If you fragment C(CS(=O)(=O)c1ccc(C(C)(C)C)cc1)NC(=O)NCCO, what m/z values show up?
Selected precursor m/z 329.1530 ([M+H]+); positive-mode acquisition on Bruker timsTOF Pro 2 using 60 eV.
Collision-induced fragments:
BIG PEAKS (>30%): [105.070; 91.054; 133.102 [C10H13+]]
MID-SIZE PEAKS (5-30%): [166.046 [C9H10OS+]; 161.108; 117.070 [C9H9+]; 118.078 [C9H10+]; 79.054 [C6H7+]; 138.014 [C7H6OS+]; 115.055 [C9H7+]; 119.087 [C9H11+]; 93.070; 131.086 [C10H11+]; 77.039 [C6H5+]]
SMALL PEAKS (<5%): [103.055; 116.063 [C9H8+]; 181.067 [C10H13OS+]; 107.085; 135.081; 147.119]
Ion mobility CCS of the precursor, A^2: 183.1
